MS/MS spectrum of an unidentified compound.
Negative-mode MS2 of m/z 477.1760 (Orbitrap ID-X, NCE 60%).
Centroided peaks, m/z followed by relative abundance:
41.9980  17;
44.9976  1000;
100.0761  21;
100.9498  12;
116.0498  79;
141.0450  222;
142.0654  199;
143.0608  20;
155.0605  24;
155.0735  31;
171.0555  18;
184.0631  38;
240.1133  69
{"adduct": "[M+HCOO]-", "neutral_mass": "432.1798", "formula": "C24H24N4O4", "rdbe": "15", "groups": "amide; benzene ring; indole", "smiles": "n1nc(-c2cc3ccccc3n2CC(=O)NCc2ccc3c(c2)OCO3)oc1CC(C)C"}
